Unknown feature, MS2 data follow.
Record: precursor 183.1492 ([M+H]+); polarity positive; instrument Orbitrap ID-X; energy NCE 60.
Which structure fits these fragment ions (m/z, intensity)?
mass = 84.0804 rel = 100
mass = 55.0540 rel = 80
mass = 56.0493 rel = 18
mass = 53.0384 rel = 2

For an [M+H]+ ion, the uncharged species has mass 183.1492 - 1.0073 = 182.1419 Da.
If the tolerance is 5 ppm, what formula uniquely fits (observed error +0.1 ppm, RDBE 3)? C10H18N2O
Assign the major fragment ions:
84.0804 C5H10N+, loss of C5H9NO; tetrahydropyridinium (piperidine type)
56.0493 C3H6N+, loss of C7H13NO
55.0540 C4H7+, loss of C6H12N2O
Give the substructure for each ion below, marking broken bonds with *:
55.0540 *C1CCC1
Conclusion: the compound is NC1CCCN(C(=O)C2CCC2)C1, formula C10H18N2O.
